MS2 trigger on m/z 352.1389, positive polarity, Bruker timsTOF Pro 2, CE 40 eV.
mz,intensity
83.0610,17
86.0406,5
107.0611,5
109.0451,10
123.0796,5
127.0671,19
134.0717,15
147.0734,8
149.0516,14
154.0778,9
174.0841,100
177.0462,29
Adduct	[M+H]+
Neutral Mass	351.1307
Precursor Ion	C16H17F3N5O+
Fragments	177.0462 C9H6FN2O+, 174.0841 C7H10F2N3+, 134.0717 C7H8N3+, 109.0451 C7H6F+, 83.0610 C4H7N2+
Formula	C16H16F3N5O
Groups	aniline nitrogen, benzene ring, pyrazole, aryl fluoride
Name	1-(2,2-difluoroethyl)-N-{1-[3-(3-fluoro-4-methylphenyl)-1,2,4-oxadiazol-5-yl]ethyl}-1H-pyrazol-4-amine
Smiles	Cc1ccc(-c2noc(C(C)Nc3cnn(CC(F)F)c3)n2)cc1F
